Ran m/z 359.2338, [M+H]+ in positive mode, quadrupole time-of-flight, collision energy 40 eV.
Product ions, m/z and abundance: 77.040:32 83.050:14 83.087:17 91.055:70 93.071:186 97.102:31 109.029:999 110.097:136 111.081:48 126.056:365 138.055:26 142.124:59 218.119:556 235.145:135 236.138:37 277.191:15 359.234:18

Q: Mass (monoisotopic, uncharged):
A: 358.2256
Q: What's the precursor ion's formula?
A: C21H31N2O3+
Q: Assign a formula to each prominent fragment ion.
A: 235.145 C13H19N2O2+, 218.119 C13H16NO2+, 142.124 C8H16NO+, 126.056 C6H8NO2+, 110.097 C7H12N+, 109.029 C6H5O2+, 93.071 C7H9+, 91.055 C7H7+
Q: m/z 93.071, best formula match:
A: C7H9+
Q: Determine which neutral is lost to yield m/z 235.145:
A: C8H12O
Q: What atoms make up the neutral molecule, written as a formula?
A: C21H30N2O3
Q: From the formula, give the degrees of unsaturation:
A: 8
Q: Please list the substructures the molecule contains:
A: amide; pyrrolidine; furan
Q: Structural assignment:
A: CCC1(C)CC(C(=O)NC23CCCC2N(C(=O)c2cc(C)co2)CC3)C1
Q: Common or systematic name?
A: 3-ethyl-3-methyl-N-[1-(4-methylfuran-2-carbonyl)-octahydrocyclopenta[b]pyrrol-3a-yl]cyclobutane-1-carboxamide
